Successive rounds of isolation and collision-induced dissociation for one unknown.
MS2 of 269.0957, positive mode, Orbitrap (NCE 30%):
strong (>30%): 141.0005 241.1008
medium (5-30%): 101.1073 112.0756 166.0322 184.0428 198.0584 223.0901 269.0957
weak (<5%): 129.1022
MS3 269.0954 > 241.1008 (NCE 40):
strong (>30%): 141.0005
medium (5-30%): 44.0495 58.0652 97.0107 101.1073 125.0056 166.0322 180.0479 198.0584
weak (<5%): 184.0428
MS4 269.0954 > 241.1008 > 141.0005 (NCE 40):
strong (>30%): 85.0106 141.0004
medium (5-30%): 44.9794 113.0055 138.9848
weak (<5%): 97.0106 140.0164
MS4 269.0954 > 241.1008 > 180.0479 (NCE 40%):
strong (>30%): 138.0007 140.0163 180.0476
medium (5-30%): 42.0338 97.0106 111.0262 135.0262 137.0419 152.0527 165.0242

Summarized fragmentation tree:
C12H17N2O3S+ -(CO)-> C11H17N2O2S+ -(C5H12N2)-> C6H5O2S+
C12H17N2O3S+ -(CO)-> C11H17N2O2S+ -(C2H7NO)-> C9H10NOS+
adduct	[M+H]+
formula	C12H16N2O3S
name	3-[(2,2-dimethyl-3-oxopiperazin-1-yl)methyl]thiophene-2-carboxylic acid
smiles	CC1(C)C(=O)NCCN1Cc1ccsc1C(=O)O
